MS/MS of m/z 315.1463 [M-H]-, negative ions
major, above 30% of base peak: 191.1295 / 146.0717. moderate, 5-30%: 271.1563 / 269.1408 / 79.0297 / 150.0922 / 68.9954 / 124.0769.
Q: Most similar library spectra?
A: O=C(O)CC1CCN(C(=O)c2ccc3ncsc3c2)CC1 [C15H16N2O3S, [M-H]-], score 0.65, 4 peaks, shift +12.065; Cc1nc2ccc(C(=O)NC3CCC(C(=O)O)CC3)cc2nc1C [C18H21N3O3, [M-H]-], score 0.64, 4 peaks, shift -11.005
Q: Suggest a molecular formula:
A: C16H20N4O3
Q: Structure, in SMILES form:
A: Cc1nn(C)c2ncc(C(=O)N3CCCC(CC(=O)O)C3)cc12
Q: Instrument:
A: Orbitrap ID-X
Q: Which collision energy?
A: NCE 45
